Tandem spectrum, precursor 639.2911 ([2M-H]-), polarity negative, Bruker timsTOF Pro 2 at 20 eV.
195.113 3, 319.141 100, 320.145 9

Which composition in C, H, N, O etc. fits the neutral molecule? C15H20N4O4
Give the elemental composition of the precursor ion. C30H39N8O8-
Identify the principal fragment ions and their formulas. 319.141 C15H19N4O4-
Calc. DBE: 8
Annotated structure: O=C(O)Cn1ccc(NC(=O)C2CC(=O)N(C3CCCC3)C2)n1
